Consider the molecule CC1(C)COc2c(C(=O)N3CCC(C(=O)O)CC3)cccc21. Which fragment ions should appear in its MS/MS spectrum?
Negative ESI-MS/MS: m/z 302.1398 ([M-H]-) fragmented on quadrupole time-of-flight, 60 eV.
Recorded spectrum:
strong [over 30%]: 147.0802 [C10H11O-]
medium [5 to 30%]: 71.0511 [C4H7O-] 106.0420 [C7H6O-] 107.0493 [C7H7O-] 108.0461 [C6H6NO-] 132.0610 147.0874
weak [up to 5%]: 81.0342 [C5H5O-]
CCS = 185.9
